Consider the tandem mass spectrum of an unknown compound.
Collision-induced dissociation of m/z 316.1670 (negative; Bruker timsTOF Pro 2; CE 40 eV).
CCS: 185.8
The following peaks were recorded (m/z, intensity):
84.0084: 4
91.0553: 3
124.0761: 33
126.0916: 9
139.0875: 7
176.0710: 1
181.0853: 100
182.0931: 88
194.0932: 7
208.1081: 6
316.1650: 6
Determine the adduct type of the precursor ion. [M-H]-
Molecular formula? C17H23N3O3
Annotation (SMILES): CC(C)(C)c1cc(NC(=O)NC(CO)Cc2ccccc2)no1
What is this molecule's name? 3-(5-tert-butyl-1,2-oxazol-3-yl)-1-(1-hydroxy-3-phenylpropan-2-yl)urea
